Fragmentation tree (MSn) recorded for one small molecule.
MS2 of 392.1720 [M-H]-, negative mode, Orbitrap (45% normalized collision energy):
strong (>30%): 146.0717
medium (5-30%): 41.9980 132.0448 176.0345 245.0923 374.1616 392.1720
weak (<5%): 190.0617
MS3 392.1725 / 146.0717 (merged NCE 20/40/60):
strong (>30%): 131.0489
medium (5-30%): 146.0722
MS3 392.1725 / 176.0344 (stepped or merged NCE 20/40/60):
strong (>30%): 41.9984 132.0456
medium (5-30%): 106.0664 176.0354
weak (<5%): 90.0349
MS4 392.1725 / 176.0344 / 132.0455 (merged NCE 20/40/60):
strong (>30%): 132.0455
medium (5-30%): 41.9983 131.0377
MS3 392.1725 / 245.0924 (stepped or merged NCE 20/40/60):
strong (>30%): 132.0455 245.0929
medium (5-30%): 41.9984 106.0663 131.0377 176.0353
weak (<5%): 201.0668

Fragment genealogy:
C21H22N5O3-, minus C13H14N2O3 gives C8H8N3-
C21H22N5O3-, minus C8H9N3 gives C13H13N2O3-
- Which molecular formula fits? C21H23N5O3
- Connectivity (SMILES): Cc1c(NC(=O)c2cnc3c(c2)c(C)nn3C)cccc1C(=O)N1CCOCC1
